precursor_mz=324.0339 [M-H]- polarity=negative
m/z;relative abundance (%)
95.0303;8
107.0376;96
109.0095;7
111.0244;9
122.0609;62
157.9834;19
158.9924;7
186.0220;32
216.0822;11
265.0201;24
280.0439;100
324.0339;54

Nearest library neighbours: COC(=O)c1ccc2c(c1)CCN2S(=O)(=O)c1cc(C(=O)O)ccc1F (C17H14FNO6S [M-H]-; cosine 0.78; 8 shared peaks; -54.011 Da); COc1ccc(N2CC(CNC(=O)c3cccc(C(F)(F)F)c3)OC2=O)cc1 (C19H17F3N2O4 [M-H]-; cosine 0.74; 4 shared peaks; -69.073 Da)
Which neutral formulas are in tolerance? C9H13ClFN5O3S (0.0 ppm), C20H8ClN3 (+1.5 ppm), C15H13F2NOS2 (+1.6 ppm), C7H15ClF2N3O5P (+1.8 ppm), C14H12FNO5S (-2.6 ppm); 39 CHNOPSFCl formulas within 5 ppm
Chemical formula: C14H12FNO5S
Assign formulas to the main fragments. 280.0439 C13H11FNO3S-, 186.0220 C7H8NO3S-, 122.0609 C7H8NO-, 109.0095 C6H2FO-, 107.0376 C6H5NO-, 95.0303 C6H4F-
Identify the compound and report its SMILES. COc1ccccc1NS(=O)(=O)c1cc(C(=O)O)ccc1F
MS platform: Orbitrap ID-X
Which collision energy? NCE 20/30/60 merged
